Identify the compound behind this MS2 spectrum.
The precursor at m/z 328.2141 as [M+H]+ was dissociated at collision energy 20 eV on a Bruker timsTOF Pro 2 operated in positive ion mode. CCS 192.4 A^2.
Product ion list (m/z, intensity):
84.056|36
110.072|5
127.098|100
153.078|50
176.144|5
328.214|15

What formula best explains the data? C18H25N5O. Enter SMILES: CC(NC(=O)NC1CCC(c2ccccc2)CC1)c1nncn1C.
